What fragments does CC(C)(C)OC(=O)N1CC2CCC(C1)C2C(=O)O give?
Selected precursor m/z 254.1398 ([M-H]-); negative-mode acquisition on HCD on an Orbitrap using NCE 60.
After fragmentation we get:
strong (>30%): 57.0343 [C3H5O-] 154.0875 [C8H12NO2-]
medium (5-30%): 73.0657 [C4H9O-]
